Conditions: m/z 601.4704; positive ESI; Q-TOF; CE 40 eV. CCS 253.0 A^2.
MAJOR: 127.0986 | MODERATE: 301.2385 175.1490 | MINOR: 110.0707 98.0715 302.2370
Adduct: [2M+H]+
Neutral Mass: 300.2314
Formula: C18H28N4
Smiles: Cc1nnc(CNC(C)(C)c2ccc(C(C)(C)C)cc2)n1C
